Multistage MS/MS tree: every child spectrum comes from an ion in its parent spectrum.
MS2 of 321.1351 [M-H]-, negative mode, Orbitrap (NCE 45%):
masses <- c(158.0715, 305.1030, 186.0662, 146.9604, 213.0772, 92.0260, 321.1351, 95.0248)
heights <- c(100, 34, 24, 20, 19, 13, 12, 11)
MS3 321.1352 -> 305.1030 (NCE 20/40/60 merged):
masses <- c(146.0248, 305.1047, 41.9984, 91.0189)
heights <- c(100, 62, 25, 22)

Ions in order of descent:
C18H17N4O2- -(CH4)-> C17H13N4O2-
What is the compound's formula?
C18H18N4O2
Canonical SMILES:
COc1cccc(C(=O)NCc2ccnc(-c3cnn(C)c3)c2)c1
